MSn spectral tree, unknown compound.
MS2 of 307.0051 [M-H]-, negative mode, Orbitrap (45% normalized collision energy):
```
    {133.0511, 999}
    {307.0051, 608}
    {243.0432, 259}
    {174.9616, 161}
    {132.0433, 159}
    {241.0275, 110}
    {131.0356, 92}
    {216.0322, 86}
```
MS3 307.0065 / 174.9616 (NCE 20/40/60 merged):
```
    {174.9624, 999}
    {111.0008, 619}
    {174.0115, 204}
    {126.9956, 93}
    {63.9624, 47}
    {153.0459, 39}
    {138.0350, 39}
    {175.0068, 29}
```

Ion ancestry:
C12H8ClN4O2S-, minus C6H4N4 gives C6H4ClO2S-
What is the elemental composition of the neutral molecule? C12H9ClN4O2S
Compound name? 4-CHLORO-N-{[1,2,4]TRIAZOLO[1,5-A]PYRIDIN-8-YL}BENZENE-1-SULFONAMIDE
Best-matching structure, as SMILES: c1cc(Cl)ccc1S(=O)(=O)Nc1cccn2ncnc12
